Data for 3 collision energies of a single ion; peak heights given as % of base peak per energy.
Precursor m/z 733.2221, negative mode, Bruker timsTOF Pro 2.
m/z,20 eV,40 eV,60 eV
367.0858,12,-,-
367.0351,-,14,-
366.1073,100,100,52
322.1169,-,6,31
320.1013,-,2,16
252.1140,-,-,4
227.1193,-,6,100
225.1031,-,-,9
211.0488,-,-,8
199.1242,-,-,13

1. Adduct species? [2M-H]-
2. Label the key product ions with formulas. 366.1073 C17H15F3N3O3-
3. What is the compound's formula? C17H16F3N3O3
4. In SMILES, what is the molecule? O=C(O)C1CCCCN1C(=O)c1cccc(-n2ccc(C(F)(F)F)n2)c1
